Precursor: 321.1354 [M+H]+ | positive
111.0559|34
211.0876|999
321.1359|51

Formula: C18H16N4O2
Precursor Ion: C18H17N4O2+
Name: N-(3-hydroxypyridin-2-yl)-2-{[(pyridin-3-yl)methyl]amino}benzamide
Smiles: c1cccc(C(=O)Nc2ncccc2O)c1NCc1cccnc1
Instrument: Bruker timsTOF Pro 2
Collision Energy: 20 eV
Ccs: 169.2
